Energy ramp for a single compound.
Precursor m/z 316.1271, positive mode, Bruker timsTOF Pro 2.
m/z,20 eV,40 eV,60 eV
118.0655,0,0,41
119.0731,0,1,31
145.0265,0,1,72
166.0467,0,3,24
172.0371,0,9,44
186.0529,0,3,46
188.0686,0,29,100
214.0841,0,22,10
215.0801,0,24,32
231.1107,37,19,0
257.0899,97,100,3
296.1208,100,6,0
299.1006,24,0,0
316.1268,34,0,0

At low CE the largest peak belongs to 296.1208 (C14H16F2N3O2+); by high CE, 188.0686 (C9H9F3N+) is largest.
Adduct: [M+H]+
Fragments: 299.1006 C14H14F3N2O2+, 296.1208 C14H16F2N3O2+, 257.0899 C12H12F3N2O+, 231.1107 C11H14F3N2+, 215.0801 C10H10F3N2+, 214.0841 C11H11F3N+, 188.0686 C9H9F3N+, 186.0529 C9H7F3N+
Formula: C14H16F3N3O2
Smiles: NC(=O)CC(=O)N1CCN(c2ccc(C(F)(F)F)cc2)CC1
